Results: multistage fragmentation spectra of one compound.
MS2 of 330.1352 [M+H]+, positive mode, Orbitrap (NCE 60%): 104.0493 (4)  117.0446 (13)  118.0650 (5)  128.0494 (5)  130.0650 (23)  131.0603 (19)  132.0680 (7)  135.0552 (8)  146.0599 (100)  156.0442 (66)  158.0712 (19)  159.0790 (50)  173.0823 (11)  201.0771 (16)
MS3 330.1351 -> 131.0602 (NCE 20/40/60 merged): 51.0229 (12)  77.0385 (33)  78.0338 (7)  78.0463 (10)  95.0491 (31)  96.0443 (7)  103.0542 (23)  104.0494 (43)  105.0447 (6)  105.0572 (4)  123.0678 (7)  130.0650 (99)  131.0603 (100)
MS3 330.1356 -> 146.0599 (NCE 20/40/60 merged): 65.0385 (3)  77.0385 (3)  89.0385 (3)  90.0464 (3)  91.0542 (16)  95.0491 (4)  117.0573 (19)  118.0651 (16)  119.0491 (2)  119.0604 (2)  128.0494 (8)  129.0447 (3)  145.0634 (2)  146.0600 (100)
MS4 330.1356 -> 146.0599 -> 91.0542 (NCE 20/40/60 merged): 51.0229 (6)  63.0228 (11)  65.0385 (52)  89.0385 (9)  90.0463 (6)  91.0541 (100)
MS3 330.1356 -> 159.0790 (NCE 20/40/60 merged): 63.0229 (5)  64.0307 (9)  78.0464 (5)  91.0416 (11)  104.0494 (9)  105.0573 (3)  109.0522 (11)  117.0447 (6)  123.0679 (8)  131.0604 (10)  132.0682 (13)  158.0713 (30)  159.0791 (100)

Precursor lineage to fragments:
C19H16N5O+ -(C10H7N2O)-> C9H9N3+
What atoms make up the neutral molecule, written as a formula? C19H15N5O
SMILES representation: N(Cc1ccnc(-n2ccnc2)c1)C(=O)c1cncc2ccccc12
